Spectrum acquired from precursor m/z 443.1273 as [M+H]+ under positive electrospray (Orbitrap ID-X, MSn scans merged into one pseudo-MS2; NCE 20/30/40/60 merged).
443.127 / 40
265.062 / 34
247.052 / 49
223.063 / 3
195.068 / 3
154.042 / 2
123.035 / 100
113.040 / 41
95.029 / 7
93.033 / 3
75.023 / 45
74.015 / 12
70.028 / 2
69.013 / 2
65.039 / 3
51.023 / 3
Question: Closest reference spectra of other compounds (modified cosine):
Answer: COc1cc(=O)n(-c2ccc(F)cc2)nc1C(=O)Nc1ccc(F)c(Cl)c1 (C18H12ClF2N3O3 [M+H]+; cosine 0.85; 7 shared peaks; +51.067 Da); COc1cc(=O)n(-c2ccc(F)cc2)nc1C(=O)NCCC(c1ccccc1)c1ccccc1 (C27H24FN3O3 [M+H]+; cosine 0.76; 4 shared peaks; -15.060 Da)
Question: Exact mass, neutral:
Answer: 442.1208
Question: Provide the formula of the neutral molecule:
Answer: C22H20ClFN4O3
Question: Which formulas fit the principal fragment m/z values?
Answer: 247.052 C12H8FN2O3+, 95.029 C6H4F+, 75.023 C6H3+
Question: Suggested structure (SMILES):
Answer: COc1cc(=O)n(-c2ccc(F)cc2)nc1C(=O)N1CCN(c2cccc(Cl)c2)CC1
